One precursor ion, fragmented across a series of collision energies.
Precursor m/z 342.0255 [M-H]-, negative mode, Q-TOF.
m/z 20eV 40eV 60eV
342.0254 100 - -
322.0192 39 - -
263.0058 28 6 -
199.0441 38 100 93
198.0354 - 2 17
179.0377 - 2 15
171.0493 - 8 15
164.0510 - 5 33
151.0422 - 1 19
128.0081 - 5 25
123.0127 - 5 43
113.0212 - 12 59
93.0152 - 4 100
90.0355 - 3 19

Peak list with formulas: 322.0192 C14H9FNO5S-; 263.0058 C12H6FNO3S-; 128.0081 C6H2F2O-; 113.0212 C6H3F2-; 90.0355 C6H4N-
Molecular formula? C14H11F2NO5S
Candidate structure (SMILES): COc1cc(F)cc(F)c1S(=O)(=O)Nc1cccc(C(=O)O)c1
Title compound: 3-(2,4-difluoro-6-methoxybenzenesulfonamido)benzoic acid
